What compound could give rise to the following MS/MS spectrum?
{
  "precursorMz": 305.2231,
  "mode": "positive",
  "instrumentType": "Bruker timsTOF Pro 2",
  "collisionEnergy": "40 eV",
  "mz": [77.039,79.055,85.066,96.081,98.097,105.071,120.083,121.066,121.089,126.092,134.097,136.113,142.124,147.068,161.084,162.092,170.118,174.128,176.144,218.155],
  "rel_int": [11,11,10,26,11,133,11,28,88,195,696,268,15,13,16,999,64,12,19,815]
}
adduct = [M+H]+
neutral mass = 304.2151
precursor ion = C18H29N2O2+
fragments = 218.155 C14H20NO+; 162.092 C10H12NO+; 134.097 C9H12N+
neutral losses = C4H9NO (morpholine) to 218.155
formula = C18H28N2O2
rdbe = 6
groups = amide; tertiary amine; benzene ring; morpholine
smiles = Cc1cc(C)cc(N(C)C(=O)CCCCN2CCOCC2)c1
